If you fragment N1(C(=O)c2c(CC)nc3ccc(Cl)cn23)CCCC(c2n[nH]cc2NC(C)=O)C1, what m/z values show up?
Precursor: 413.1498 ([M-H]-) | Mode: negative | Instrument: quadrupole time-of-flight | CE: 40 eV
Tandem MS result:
94.0314	5
108.0222	2
128.0344	3
131.0627	2
132.0544	2
148.0496	2
148.0873	8
150.0664	4
152.0356	4
164.0838	2
178.0978	40
179.0375	100
190.0985	37
190.1357	3
191.0928	3
226.0991	6
233.1027	13
233.1118	2
236.0799	3
241.1040	2
Collision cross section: 201.4
